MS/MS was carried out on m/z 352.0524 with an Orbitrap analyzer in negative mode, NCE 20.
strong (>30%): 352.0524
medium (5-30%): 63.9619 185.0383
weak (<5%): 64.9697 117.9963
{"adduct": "[M-H]-", "neutral_mass": "353.0601", "formula": "C15H16ClN3O3S", "precursor_ion": "C15H15ClN3O3S-", "rdbe": "9", "smiles": "Cc1ccc(Cl)cc1NC(=O)c1c2c(nn1C)CCS(=O)(=O)C2"}
